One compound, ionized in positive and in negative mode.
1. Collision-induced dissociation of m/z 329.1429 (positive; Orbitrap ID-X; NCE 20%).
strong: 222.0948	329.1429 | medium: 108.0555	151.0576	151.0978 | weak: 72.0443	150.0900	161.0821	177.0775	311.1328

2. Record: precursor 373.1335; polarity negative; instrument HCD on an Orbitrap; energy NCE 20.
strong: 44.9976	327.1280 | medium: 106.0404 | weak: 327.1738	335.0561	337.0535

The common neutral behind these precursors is 328.1356 from 329.1429 as [M+H]+, 328.1353 from 373.1335 as [M+HCOO]-.
formula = C17H20N4OS
fragments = from the [M+H]+ precursor, 222.0948 C12H16NOS+; 151.0978 C7H11N4+; 151.0576 C9H11S+; 108.0555 C5H6N3+
smiles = O=C(NCCn1ccn2nccc12)C1(c2cccs2)CCCC1
